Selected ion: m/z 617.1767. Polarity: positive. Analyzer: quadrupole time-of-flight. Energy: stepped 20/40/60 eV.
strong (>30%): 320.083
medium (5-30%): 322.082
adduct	[2M+Na]+
neutral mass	297.0936
formula	C16H15N3OS
